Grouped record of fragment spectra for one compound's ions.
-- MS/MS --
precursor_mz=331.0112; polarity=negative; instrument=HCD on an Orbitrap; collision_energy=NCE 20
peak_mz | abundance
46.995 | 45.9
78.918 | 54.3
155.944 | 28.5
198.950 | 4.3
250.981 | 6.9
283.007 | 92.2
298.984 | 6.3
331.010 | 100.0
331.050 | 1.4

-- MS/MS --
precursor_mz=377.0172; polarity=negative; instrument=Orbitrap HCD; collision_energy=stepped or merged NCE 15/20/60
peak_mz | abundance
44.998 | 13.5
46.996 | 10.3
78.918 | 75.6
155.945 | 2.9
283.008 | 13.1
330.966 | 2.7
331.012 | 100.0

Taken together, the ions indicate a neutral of 332.0185 from 331.0112 as [M-H]-, 332.0190 from 377.0172 as [M+HCOO]-.
Formula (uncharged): C12H17BrN2O2S. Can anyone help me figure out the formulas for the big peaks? from the [M-H]- precursor, 283.007 C11H12BrN2O2-, 250.981 C10H8BrN2O-, 155.944 C5H3BrN-, 78.918 Br-, 46.995 CH3S-. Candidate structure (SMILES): COC(CCSC)CNC(=O)c1cncc(Br)c1.
